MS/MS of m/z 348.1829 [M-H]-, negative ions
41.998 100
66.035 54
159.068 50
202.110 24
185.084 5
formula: C20H23N5O
fragments: 202.110 C10H12N5-; 185.084 C10H9N4-; 159.068 C8H7N4-; 66.035 C4H4N-; 41.998 CNO-
groups: amide, benzene ring
smiles: CCC(C(=O)NCCNc1ccc(-n2cccc2)nn1)c1ccccc1
instrument: Orbitrap ID-X
collision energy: NCE 60%
